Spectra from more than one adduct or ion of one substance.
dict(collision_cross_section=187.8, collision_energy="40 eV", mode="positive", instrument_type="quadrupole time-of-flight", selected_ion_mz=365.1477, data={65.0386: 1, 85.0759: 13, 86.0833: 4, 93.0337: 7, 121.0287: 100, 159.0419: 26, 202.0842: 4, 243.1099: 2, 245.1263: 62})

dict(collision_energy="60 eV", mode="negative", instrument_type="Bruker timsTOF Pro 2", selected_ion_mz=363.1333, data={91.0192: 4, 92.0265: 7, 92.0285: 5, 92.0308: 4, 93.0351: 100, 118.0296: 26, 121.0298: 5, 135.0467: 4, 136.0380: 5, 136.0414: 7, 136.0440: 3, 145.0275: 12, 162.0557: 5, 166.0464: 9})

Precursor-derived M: 364.1404 from 365.1477 as [M+H]+, 364.1406 from 363.1333 as [M-H]-.
Suggest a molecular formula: C19H19F3N2O2. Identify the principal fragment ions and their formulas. from the [M-H]- precursor, 166.0464 C9H6F2N-, 145.0275 C7H4F3-, 118.0296 C7H4NO-, 93.0351 C6H5O-, 92.0265 C6H4O-. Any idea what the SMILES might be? O=C(c1ccccc1O)N1CCN(Cc2ccc(C(F)(F)F)cc2)CC1.
